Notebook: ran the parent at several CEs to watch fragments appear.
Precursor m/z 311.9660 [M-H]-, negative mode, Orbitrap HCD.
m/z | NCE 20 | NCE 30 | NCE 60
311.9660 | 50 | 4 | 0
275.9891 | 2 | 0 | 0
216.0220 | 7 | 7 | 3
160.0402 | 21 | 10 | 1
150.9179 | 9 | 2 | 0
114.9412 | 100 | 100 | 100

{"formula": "C13H9Cl2NO2S", "smiles": "CC(=O)c1ccc(NC(=O)c2cc(Cl)sc2Cl)cc1"}
